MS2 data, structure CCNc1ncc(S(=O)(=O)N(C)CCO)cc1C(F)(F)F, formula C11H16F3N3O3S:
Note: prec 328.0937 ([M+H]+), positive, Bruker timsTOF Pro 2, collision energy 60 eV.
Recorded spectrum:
(121.076 47%) C7H9N2+ | (123.036 100%) | (141.027 84%) | (142.035 44%) | (143.042 65%) | (162.041 96%) | (189.064 44%) C8H8F3N2+ | (190.072 49%)
Collision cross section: 168.7
